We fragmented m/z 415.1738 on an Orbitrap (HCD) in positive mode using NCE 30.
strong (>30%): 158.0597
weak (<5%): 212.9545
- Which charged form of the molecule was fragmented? [M+H]+
- Molecular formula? C22H21F3N4O
- Assigned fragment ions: 158.0597 C10H8NO+
- Putative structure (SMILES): Cn1cc(C(=O)N2CC3CN(c4ccc(C(F)(F)F)cn4)CC3C2)c2ccccc21
